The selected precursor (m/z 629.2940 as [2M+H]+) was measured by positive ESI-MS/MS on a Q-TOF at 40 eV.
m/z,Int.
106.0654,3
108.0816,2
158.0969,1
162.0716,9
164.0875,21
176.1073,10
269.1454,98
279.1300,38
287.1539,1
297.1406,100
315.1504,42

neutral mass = 314.1431
formula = C18H19FN2O2
fragments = 315.1504 C18H20FN2O2+, 176.1073 C11H14NO+, 164.0875 C10H11FN+
rdbe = 10
smiles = O=C1C(Nc2cccc(CO)c2)CCCN1c1cccc(F)c1
